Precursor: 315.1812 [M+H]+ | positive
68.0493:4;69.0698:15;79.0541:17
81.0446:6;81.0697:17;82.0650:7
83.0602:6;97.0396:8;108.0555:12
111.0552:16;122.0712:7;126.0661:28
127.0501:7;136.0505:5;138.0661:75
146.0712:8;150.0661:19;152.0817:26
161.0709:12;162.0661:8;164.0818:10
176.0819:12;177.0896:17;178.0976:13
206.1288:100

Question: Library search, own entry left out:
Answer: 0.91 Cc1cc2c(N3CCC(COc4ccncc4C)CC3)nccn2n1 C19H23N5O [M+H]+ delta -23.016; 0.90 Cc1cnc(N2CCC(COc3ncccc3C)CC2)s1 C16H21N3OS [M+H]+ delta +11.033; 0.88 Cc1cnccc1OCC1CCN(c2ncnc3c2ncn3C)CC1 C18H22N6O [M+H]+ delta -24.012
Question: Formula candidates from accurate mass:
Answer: C17H22N4O2 (-1.1 ppm), C12H22F4N4O (+3.0 ppm), C14H28F2O3S (+3.8 ppm); 16 CHNOPSFCl formulas within 5 ppm
Question: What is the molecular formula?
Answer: C17H22N4O2
Question: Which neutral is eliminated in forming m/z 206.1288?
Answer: C6H7NO
Question: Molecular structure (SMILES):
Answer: c1cnc(N2CCC(COc3ncccc3C)CC2)c(OC)n1
Question: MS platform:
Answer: Orbitrap ID-X
Question: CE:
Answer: 60% (normalized)
